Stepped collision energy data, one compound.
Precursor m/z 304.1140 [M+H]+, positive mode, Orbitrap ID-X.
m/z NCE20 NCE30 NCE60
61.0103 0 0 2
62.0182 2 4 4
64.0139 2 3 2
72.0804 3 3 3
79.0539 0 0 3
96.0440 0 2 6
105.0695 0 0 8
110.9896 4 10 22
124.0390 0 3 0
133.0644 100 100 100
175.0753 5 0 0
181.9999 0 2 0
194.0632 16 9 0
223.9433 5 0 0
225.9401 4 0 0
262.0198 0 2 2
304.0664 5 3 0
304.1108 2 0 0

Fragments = 133.0644 C9H9O+
Formula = C17H15F2NO2
Smiles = O=C(CCc1ccc2c(c1)CCO2)Nc1cc(F)ccc1F
